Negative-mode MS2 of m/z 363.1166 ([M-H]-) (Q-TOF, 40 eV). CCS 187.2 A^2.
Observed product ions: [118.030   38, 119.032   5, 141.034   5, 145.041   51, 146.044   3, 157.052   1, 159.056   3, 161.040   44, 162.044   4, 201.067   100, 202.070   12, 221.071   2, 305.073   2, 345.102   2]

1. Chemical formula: C21H17FN2O3
2. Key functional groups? amide, benzene ring, furan, aryl fluoride
3. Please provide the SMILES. O=C(Nc1ccccc1C(=O)NC1CC1)c1ccc(-c2ccc(F)cc2)o1
